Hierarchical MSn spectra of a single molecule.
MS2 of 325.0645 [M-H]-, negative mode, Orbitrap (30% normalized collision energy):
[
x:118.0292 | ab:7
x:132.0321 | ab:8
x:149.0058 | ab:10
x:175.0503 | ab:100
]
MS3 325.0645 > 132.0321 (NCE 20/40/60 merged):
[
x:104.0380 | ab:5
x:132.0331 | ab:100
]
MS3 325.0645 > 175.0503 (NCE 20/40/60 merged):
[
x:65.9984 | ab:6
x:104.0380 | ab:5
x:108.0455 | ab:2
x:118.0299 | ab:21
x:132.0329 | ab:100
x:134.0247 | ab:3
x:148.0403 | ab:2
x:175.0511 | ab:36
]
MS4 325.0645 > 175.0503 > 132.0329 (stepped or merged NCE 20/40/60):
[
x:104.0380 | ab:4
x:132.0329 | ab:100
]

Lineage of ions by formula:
C17H13N2O3S- -(C10H9O2S)-> C7H4N2O-
C17H13N2O3S- -(C8H6OS)-> C9H7N2O2- -(C2H3O)-> C7H4N2O-
Question: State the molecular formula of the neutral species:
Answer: C17H14N2O3S
Question: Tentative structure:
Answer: OC(CNc1nc2ccccc2o1)c1ccc(-c2ccco2)s1
